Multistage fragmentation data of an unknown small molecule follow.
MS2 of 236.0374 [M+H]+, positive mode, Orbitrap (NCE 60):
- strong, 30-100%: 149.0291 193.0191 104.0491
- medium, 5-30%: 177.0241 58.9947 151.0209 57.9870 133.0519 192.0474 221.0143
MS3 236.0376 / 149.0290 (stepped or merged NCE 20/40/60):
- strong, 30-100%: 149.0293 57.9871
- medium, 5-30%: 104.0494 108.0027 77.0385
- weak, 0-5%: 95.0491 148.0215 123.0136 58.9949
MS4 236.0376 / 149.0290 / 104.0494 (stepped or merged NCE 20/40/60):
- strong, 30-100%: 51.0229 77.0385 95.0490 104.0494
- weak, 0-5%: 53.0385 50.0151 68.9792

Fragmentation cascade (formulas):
C11H10NO3S+, minus C3H3O3 gives C8H7NS+, minus CHS gives C7H6N+
- Formula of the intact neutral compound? C11H9NO3S
- Best-matching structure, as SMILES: c1cc(-c2ncc(C(=O)O)s2)ccc1OC
